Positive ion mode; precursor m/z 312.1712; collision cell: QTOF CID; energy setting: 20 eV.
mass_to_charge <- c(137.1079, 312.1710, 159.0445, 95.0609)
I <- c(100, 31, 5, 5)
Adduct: [M+H]+
Neutral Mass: 311.1634
Formula: C18H21N3O2
Fragments: 159.0445 C10H7O2+, 137.1079 C8H13N2+, 95.0609 C5H7N2+
Rdbe: 10
Groups: amide; benzene ring; furan; pyrazole
Smiles: Cc1cccc2c(C(=O)NC(c3cnn(C)c3)C(C)C)coc12
Name: 7-methyl-N-[2-methyl-1-(1-methyl-1H-pyrazol-4-yl)propyl]-1-benzofuran-3-carboxamide
